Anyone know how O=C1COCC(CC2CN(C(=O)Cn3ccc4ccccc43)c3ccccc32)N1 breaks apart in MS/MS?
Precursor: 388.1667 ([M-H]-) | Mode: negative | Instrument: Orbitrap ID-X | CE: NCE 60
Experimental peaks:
peak_mz <- c(41.9981, 58.0293, 74.0242, 112.0397, 116.0500, 128.0503, 156.0449, 156.0811, 158.0602)
relInt <- c(30, 29, 63, 20, 48, 25, 100, 22, 15)
annotation <- c("CNO-", "C2H4NO-", "C2H4NO2-", "C5H6NO2-", "C8H6N-", "C9H6N-", "C10H6NO-", "C11H10N-", "C10H8NO-")
